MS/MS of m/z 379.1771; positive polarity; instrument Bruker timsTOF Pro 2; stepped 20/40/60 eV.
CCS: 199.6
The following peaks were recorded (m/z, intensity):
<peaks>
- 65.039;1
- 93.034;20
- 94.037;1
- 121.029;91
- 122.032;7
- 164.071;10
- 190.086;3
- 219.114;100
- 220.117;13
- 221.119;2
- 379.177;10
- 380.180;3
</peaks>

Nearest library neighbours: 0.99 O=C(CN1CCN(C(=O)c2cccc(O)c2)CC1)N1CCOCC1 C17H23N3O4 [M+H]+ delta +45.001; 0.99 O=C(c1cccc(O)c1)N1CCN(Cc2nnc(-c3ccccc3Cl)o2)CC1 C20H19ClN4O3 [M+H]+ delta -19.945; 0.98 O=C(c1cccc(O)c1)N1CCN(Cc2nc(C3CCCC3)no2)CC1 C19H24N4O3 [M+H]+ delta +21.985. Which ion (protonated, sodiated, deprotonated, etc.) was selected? [M+H]+. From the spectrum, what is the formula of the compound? C21H22N4O3. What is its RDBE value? 13. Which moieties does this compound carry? amide; phenol; tertiary amine; benzene ring; piperazine. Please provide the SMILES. c1cccc(C)c1-c1nnc(CN2CCN(C(=O)c3cccc(O)c3)CC2)o1.
